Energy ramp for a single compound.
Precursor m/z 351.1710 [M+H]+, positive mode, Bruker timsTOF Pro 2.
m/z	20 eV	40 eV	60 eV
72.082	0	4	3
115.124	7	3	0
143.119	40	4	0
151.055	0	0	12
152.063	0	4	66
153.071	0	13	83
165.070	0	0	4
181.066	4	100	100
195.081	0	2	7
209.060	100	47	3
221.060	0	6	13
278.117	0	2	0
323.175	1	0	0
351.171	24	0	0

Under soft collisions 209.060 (C14H9O2+) leads; under hard collisions 181.066 (C13H9O+) leads.
Question: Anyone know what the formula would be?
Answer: C21H22N2O3
Question: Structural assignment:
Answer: CCN1CCCN(C(=O)Cc2cc3c(ccc4ccccc43)o2)CC1=O
